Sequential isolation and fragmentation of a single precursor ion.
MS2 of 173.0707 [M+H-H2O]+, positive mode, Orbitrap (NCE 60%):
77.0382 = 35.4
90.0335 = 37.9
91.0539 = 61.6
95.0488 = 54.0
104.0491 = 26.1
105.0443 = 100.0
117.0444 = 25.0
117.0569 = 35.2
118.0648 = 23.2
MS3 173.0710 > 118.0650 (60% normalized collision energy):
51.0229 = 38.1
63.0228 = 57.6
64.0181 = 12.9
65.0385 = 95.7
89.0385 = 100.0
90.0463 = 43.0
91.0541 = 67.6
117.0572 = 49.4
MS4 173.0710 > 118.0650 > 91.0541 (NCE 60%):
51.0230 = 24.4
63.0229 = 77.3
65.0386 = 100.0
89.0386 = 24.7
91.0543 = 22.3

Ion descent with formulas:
C10H9N2O+ -(C2HNO)-> C8H8N+ -(CHN)-> C7H7+
formula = C10H10N2O2
smiles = Cc1cc(C)n2ccc(C(=O)O)c2n1
